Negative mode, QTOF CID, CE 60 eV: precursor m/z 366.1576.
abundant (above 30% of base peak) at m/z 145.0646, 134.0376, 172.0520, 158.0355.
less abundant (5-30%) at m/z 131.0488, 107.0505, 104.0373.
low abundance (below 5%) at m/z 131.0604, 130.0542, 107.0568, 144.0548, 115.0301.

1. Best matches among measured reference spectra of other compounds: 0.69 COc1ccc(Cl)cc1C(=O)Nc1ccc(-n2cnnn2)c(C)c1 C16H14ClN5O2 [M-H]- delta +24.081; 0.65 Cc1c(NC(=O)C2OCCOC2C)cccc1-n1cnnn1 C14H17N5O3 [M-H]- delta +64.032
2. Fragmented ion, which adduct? [M-H]-
3. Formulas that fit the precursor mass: C19H21N5O3 (+1.2 ppm), C13H22N9O2P (+4.0 ppm), C24H21N3O (-9.8 ppm); 58 CHNOPSFCl formulas within 10 ppm
4. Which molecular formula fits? C19H21N5O3
5. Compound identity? 3-(3,4-dimethoxyphenyl)-N-[3-(5-methyl-1H-1,2,3,4-tetrazol-1-yl)phenyl]propanamide
6. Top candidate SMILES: COc1ccc(CCC(=O)Nc2cccc(-n3nnnc3C)c2)cc1OC
